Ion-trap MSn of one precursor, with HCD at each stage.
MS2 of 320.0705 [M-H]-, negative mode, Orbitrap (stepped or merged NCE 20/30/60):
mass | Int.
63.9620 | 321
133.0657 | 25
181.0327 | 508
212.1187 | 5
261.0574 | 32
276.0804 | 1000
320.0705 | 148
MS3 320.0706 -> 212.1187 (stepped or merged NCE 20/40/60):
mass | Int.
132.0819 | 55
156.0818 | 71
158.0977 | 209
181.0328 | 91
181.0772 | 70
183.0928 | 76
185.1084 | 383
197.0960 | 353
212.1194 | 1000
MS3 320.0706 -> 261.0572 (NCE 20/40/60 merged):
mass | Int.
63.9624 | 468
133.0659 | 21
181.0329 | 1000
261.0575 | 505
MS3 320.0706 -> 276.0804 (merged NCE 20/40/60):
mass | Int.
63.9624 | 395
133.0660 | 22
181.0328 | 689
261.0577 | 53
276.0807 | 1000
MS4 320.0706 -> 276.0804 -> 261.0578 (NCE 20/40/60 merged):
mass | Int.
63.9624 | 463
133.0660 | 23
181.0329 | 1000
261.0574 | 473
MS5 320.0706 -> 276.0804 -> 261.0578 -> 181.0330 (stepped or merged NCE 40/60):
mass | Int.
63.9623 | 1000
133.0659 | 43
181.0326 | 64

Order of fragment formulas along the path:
C14H14N3O4S- -(C2H3O2)-> C12H11N3O2S-
C14H14N3O4S- -(CO2)-> C13H14N3O2S- -(CH3)-> C12H11N3O2S- -(C3H2N3)-> C9H9O2S-
FORMULA	C14H15N3O4S
SMILES	OC(=O)c1c(NS(=O)(=O)c2ccc3c(c2)CCC3)cnn1C
